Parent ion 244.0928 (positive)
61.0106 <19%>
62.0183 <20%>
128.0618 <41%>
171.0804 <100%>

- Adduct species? [M+NH4]+
- From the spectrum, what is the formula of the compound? C9H10N2O5
- What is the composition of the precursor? C9H14N3O5+
- Which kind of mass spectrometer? Orbitrap ID-X
- Energy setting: 60% (normalized)
